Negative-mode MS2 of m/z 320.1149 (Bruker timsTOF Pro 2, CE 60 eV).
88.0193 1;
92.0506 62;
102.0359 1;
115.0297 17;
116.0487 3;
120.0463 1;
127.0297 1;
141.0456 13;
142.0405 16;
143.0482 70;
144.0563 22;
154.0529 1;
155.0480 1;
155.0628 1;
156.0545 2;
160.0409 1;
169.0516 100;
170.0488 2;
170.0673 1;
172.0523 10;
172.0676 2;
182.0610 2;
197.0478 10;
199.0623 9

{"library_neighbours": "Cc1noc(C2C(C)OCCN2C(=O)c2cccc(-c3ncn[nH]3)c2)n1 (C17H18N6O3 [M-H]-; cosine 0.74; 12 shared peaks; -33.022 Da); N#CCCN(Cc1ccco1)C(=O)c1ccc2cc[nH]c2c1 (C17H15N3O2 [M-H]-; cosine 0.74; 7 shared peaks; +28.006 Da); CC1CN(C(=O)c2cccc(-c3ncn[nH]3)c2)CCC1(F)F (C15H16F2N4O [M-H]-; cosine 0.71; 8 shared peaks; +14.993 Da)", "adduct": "[M-H]-", "formula": "C17H15N5O2", "fragments": "199.0623 C10H7N4O-; 172.0523 C9H6N3O-; 169.0516 C9H5N4-; 144.0563 C8H6N3-; 142.0405 C8H4N3-; 92.0506 C6H6N-", "groups": "amide, benzene ring", "smiles": "O=C(CNC(=O)c1cccc(-c2ncn[nH]2)c1)Nc1ccccc1", "name": "N-phenyl-2-{[3-(1H-1,2,4-triazol-5-yl)phenyl]formamido}acetamide"}
